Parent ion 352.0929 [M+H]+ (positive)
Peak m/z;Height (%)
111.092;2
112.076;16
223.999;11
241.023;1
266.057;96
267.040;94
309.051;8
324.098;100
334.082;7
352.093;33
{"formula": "C16H15F2N3O2S", "fragments": "324.098 C15H16F2N3OS+; 267.040 C12H9F2N2OS+; 266.057 C12H10F2N3S+; 223.999 C10H4F2NOS+; 112.076 C6H10NO+", "neutral_losses": "CO (carbon monoxide) to 324.098", "groups": "amide, lactam, benzene ring, piperazine, thiazole, aryl fluoride", "smiles": "CC1(C)C(=O)NCCN1C(=O)c1csc(-c2ccc(F)c(F)c2)n1", "instrument": "Bruker timsTOF Pro 2", "collision_energy": "20 eV", "ccs": "180.4"}
